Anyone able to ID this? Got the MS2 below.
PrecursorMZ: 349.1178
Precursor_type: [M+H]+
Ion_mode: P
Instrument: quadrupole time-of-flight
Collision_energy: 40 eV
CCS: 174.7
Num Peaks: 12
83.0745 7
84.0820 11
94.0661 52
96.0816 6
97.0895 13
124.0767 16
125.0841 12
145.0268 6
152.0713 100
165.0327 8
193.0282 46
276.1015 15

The [M+H]+ assignment implies a neutral mass of 349.1178 - 1.0073 = 348.1105 Da.
Of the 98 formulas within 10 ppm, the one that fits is C15H16F4N2O3 (+2.4 ppm, RDBE 7).
Top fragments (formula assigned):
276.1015 C13H14F4NO+, loss of C2H3NO2
165.0327 C7H5F4+, loss of C8H12N2O3
125.0841 C7H11NO+, loss of C8H6F4NO2
97.0895 C6H11N+, loss of C9H6F4NO3
96.0816 C6H10N+, loss of C9H7F4NO3
84.0820 C5H10N+, loss of C10H7F4NO3; tetrahydropyridinium (piperidine type)
83.0745 C5H9N+, loss of C10H8F4NO3
Possible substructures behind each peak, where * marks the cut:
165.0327 *c1ccc(F)c(C(F)(F)F)c1
125.0841 *CC(=O)N1CCCC(*)C1
84.0820 *C1CCCN(*)C1
83.0745 *C1CCCN(*)C1
Identified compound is 1-{2-[4-fluoro-3-(trifluoromethyl)phenoxy]acetyl}piperidine-3-carboxamide; C15H16F4N2O3; NC(=O)C1CCCN(C(=O)COc2ccc(F)c(C(F)(F)F)c2)C1
